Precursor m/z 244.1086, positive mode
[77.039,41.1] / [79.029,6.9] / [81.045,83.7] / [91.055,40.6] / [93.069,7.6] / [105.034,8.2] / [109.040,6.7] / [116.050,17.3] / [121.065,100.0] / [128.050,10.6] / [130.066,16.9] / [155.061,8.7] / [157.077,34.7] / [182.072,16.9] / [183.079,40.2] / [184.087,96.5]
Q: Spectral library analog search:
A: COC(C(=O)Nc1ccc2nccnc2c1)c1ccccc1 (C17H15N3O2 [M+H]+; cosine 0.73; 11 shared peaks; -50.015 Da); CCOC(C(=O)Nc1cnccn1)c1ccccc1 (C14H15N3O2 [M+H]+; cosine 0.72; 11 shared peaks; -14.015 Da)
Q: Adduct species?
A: [M+H]+
Q: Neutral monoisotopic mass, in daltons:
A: 243.1008
Q: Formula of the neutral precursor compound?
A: C13H13N3O2
Q: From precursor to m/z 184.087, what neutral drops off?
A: C2H4O2
Q: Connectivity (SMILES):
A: COC(C(=O)Nc1cnccn1)c1ccccc1
Q: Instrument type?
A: Bruker timsTOF Pro 2
Q: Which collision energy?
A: 40 eV
Q: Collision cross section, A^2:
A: 161.2
